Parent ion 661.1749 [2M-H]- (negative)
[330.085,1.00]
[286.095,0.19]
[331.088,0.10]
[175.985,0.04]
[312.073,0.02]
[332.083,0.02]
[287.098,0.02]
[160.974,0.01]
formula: C14H21NO4S2
fragments: 330.085 C14H20NO4S2-; 286.095 C13H20NO2S2-; 175.985 C5H6NO2S2-
groups: carboxylic acid, sulfonamide, piperidine, thiophene
smiles: O=C(O)CCCC1CCCCN1S(=O)(=O)c1cc(C)cs1
instrument: Bruker timsTOF Pro 2
collision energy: stepped 20/40/60 eV
ccs: 238.6
